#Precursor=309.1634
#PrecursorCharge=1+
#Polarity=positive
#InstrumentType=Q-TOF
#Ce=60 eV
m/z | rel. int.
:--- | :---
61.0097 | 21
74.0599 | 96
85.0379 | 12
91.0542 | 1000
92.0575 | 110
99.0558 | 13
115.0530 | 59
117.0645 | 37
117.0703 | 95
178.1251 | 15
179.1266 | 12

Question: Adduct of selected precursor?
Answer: [M+H]+
Question: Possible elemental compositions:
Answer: C16H24N2O2S (+0.9 ppm), C13H25FN2O3S (-2.8 ppm), C11H19F3N6O (-3.6 ppm), C13H23ClF2N4 (-5.9 ppm), C12H24N2O7 (-7.2 ppm); 27 CHNOPSFCl formulas within 10 ppm
Question: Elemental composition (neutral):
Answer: C16H24N2O2S
Question: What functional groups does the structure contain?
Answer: amide, primary amine, thioether, benzene ring, morpholine
Question: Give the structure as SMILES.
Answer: CSCCC(N)C(=O)N1CCOC(Cc2ccccc2)C1
